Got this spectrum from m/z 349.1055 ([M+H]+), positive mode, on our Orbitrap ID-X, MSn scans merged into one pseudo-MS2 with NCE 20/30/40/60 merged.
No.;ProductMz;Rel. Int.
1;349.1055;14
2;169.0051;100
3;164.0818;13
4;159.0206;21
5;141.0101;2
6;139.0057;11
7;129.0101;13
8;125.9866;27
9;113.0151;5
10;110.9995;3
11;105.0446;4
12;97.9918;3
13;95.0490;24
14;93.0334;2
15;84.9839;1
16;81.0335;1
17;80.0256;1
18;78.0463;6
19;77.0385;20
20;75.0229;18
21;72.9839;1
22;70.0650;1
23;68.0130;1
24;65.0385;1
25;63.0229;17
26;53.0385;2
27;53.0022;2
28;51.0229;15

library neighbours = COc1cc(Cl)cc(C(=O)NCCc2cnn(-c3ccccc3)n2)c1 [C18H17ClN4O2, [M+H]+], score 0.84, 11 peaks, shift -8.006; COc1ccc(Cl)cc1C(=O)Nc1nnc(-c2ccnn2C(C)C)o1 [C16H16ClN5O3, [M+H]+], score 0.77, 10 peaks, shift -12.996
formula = C16H17ClN4O3
precursor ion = C16H18ClN4O3+
diagnostic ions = 77.0385 = phenyl
rdbe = 10
groups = amide, methoxy, benzene ring, pyrrolidine, pyrimidine, aryl chloride
smiles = c1(OC)cc(C(=O)NC2CCN(c3cc(=O)[nH]cn3)C2)ccc1Cl
